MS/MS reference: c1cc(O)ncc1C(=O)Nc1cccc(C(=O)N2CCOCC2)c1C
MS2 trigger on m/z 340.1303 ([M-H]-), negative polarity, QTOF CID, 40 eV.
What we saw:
94.0303 999 C5H4NO-
106.0663 108 C7H8N-
132.0456 50 C8H6NO-
150.0559 322
176.0354 34
184.0764 120 C12H10NO-
245.0925 69 C13H13N2O3-
297.1236 49 C17H17N2O3-
322.1199 142 C18H16N3O3-
340.1295 136 C18H18N3O4-
Ion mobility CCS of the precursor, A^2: 185.6
